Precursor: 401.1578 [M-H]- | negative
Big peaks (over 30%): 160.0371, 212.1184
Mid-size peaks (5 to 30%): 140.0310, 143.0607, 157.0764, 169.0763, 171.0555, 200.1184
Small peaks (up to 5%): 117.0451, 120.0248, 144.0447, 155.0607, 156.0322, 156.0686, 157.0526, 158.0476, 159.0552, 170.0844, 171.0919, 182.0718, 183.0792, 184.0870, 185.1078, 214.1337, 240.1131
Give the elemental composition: C21H21F3N4O. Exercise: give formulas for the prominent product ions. 212.1184 C13H14N3-, 200.1184 C12H14N3-, 169.0763 C11H9N2-, 160.0371 C7H5F3N-, 143.0607 C9H7N2-. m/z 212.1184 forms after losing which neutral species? C8H6F3NO. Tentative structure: O=C(CN1CCC(c2nc3ccccc3[nH]2)CC1)Nc1ccccc1C(F)(F)F. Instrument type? Orbitrap ID-X. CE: NCE 60.
